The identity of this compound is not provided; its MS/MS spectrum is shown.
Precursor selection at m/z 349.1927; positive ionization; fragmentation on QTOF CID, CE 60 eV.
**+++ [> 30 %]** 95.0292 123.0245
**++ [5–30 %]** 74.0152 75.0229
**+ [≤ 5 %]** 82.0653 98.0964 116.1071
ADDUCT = [M+H]+
FORMULA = C19H25FN2O3
SMILES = CC1CN(C(=O)C2CCN(C(=O)c3ccc(F)cc3)CC2)CC(C)O1
